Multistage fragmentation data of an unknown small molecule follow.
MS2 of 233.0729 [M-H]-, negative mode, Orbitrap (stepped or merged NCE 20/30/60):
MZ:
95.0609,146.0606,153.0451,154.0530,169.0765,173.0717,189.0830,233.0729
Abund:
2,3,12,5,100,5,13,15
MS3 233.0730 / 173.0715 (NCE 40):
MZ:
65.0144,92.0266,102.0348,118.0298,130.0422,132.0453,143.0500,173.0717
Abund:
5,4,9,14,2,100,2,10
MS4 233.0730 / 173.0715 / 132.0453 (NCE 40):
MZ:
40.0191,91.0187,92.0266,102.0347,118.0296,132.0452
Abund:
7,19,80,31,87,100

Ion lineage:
C12H10FN2O2-, minus C2HFO gives C10H9N2O-, minus C2H3N gives C8H6NO-
Identify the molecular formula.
C12H11FN2O2
Structural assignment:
Cc1cc(C)n(-c2ccc(C(=O)O)cc2F)n1
